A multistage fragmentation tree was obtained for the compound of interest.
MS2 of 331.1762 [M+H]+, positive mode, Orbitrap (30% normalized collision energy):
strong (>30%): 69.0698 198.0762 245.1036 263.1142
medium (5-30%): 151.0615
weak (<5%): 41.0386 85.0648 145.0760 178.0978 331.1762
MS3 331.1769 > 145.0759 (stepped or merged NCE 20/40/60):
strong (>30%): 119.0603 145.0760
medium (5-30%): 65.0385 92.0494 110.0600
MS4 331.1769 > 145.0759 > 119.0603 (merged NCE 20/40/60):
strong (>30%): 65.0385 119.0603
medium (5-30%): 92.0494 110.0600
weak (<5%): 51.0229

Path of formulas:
C17H23N4O3+ -(C8H14N2O3)-> C9H9N2+ -(C2H2)-> C7H7N2+
What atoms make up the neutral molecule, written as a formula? C17H22N4O3
Molecular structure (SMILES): CC(C1CC1)n1nccc1NC(=O)c1coc(C2CCOCC2)n1
